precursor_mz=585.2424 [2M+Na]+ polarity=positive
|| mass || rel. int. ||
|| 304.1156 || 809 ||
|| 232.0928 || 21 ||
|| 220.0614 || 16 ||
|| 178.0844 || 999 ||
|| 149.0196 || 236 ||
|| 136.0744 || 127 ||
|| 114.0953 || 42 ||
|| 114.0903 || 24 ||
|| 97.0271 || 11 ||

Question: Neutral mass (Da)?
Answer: 281.1263
Question: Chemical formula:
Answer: C14H19NO5
Question: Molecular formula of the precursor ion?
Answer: C28H38N2NaO10+
Question: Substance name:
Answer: 3-[1-(5-methylfuran-2-yl)-N-[(oxolan-2-yl)methyl]formamido]propanoic acid
Question: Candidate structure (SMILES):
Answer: Cc1ccc(C(=O)N(CCC(=O)O)CC2CCCO2)o1
Question: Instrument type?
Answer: Bruker timsTOF Pro 2
Question: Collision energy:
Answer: 60 eV
Question: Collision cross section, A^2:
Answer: 233.8
